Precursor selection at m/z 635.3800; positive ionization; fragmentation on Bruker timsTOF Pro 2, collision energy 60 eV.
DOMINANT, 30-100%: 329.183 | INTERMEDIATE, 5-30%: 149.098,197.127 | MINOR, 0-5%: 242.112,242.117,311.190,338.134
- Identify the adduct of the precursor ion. [2M+Na]+
- What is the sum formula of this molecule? C17H26N2O3
- Formula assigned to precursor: C34H52N4NaO6+
- What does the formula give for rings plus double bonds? 6
- Functional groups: amide; alcohol; tertiary amine; benzene ring; morpholine
- Output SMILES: Cc1cccc(CC(=O)N(C)CC(O)CN2CCOCC2)c1
